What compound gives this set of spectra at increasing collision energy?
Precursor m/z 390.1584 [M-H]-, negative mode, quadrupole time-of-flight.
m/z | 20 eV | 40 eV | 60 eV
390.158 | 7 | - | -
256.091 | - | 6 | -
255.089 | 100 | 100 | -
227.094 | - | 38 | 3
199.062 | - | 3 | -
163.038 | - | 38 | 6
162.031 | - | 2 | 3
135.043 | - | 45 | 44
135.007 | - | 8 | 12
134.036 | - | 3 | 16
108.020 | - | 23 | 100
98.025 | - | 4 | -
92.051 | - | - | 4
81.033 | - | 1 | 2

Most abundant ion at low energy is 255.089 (C13H11N4O2-); at high energy it is 108.020 (C4H2N3O-).
Fragments: 255.089 C13H11N4O2-, 227.094 C12H11N4O-, 135.043 C8H7O2-, 134.036 C6H4N3O-, 108.020 C4H2N3O-
Formula: C21H21N5O3
Smiles: c1cccc(N2CC(C(=O)Nc3cnn(Cc4ccncc4)c3)CC2=O)c1OC
